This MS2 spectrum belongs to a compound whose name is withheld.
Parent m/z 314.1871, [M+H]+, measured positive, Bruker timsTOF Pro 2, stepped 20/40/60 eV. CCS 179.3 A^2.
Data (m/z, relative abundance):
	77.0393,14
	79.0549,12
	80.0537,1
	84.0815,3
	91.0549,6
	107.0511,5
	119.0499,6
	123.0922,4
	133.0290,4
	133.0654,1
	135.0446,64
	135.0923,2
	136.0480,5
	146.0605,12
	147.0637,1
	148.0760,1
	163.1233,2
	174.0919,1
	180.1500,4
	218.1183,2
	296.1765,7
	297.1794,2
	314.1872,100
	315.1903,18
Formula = C18H23N3O2
Rdbe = 9
Smiles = CCn1cc(C2CCN(Cc3ccccc3C(=O)O)CC2)cn1
